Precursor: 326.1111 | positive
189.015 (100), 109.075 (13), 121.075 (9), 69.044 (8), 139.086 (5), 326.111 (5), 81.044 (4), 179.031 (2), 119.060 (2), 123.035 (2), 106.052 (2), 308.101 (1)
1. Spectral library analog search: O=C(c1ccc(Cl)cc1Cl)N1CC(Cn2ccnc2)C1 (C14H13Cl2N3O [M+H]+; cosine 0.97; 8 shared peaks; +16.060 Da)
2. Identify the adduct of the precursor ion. [M+H]+
3. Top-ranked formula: C15H14F3N3O2
4. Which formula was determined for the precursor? C15H15F3N3O2+
5. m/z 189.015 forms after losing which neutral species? C7H11N3
6. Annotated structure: O=C(c1cccc(OC(F)(F)F)c1)N1CC(Cn2ccnc2)C1
7. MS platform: Orbitrap ID-X
8. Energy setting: NCE 45%
